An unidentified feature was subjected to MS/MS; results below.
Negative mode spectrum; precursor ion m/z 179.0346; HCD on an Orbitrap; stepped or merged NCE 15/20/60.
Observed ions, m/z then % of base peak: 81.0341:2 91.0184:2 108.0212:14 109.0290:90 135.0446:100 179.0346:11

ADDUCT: [M-H]-
FORMULA: C9H8O4
SMILES: O=C(O)C1COc2ccccc2O1
